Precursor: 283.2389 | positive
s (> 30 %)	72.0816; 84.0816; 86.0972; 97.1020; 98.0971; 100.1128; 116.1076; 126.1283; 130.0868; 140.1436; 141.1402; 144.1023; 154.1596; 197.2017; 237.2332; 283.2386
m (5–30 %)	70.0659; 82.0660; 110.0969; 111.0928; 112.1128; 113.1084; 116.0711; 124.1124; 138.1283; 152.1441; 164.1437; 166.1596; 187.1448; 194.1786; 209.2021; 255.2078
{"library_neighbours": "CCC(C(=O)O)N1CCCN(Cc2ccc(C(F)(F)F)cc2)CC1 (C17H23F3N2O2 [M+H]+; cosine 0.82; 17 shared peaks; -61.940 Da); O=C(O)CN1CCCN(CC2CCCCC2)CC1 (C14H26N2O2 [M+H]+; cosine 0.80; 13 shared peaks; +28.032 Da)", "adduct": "[M+H]+", "candidate_formulas": "C16H30N2O2 (+3.2 ppm), C9H27FN8O (+8.6 ppm), C11H28F2N6 (-9.7 ppm)", "formula": "C16H30N2O2", "precursor_ion": "C16H31N2O2+", "fragments": "144.1023 C7H14NO2+; 140.1436 C9H18N+; 116.1076 C6H14NO+", "name": "2-[4-(cyclohexylmethyl)-1,4-diazepan-1-yl]butanoic acid", "smiles": "CCC(C(=O)O)N1CCCN(CC2CCCCC2)CC1", "instrument": "Bruker timsTOF Pro 2", "collision_energy": "40 eV", "ccs": "168.6"}
